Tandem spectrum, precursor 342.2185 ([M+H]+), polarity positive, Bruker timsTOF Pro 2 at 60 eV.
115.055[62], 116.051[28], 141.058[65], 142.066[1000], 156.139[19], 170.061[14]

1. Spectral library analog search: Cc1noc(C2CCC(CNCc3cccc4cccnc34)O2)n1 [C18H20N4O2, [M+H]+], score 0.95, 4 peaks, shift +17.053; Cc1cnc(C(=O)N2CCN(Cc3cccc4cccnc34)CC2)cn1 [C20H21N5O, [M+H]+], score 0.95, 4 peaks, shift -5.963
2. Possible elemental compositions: C20H27N3O2 (+2.6 ppm), C17H31ClF3N (+4.4 ppm), C13H32FN5S2 (+8.5 ppm); 29 CHNOPSFCl formulas within 10 ppm
3. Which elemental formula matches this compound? C20H27N3O2
4. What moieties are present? amide, methoxy, tertiary amine, benzene ring, pyridine, piperidine
5. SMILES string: COCCN1CCC(CNC(=O)Cc2cccc3cccnc23)CC1
6. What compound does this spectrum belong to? N-{[1-(2-methoxyethyl)piperidin-4-yl]methyl}-2-(quinolin-8-yl)acetamide
